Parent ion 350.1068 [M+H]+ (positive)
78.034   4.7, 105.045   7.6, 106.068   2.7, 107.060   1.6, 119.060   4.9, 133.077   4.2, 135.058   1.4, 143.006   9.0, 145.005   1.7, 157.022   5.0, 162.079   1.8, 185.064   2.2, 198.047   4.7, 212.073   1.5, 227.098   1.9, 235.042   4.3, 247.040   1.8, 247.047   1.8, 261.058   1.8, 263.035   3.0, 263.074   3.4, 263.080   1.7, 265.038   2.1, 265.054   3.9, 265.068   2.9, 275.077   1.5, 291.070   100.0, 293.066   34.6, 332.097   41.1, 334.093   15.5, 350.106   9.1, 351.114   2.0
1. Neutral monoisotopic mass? 349.0993
2. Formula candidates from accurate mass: C17H17ClFN3O2 (+0.5 ppm), C15H22ClFNO3P (-4.2 ppm), C23H12FN3 (-5.7 ppm); 81 CHNOPSFCl formulas within 10 ppm
3. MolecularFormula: C17H17ClFN3O2
4. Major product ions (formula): 332.097 C17H16ClFN3O+, 291.070 C15H13ClFN2O+, 235.042 C12H9ClFN2+, 157.022 C8H7ClF+, 143.006 C7H5ClF+, 119.060 C7H7N2+, 105.045 C6H5N2+, 78.034 C5H4N+
5. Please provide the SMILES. CNC(=O)c1cc(N2CCOC(c3ccc(F)c(Cl)c3)C2)ccn1
6. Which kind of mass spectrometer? Bruker timsTOF Pro 2
7. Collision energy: 40 eV
8. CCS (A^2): 180.8
